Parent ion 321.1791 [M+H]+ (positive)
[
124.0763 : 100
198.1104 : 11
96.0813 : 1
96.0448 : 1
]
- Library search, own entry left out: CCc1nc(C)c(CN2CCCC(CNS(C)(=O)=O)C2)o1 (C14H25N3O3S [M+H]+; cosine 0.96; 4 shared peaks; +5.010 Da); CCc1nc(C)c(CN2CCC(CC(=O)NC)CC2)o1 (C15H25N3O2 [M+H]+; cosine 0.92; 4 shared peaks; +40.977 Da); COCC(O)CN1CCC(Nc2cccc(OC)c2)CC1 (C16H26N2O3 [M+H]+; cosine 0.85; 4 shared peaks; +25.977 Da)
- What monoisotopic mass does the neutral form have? 320.1712
- MolecularFormula: C15H23F3N2O2
- What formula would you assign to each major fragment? 198.1104 C8H15F3NO+
- Any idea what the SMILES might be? CCc1nc(C)c(CN2CCC(C(C)(O)C(F)(F)F)CC2)o1
- Which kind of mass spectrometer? Bruker timsTOF Pro 2
- CE: 40 eV
- Collision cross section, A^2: 174.2
